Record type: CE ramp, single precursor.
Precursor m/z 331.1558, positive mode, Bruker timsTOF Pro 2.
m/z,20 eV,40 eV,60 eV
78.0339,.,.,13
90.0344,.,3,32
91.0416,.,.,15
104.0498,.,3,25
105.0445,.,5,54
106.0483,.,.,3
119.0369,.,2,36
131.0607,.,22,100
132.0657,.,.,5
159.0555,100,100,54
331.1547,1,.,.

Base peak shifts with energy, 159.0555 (C9H7N2O+) first, then 131.0607 (C8H7N2+) at the top of the ramp.
1. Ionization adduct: [M+H]+
2. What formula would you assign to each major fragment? 159.0555 C9H7N2O+; 131.0607 C8H7N2+; 104.0498 C7H6N+; 78.0339 C5H4N+
3. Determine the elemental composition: C20H18N4O
4. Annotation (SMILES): C=CCN(Cc1ccc(C#N)cc1)C(=O)c1nc(C)n2ccccc12
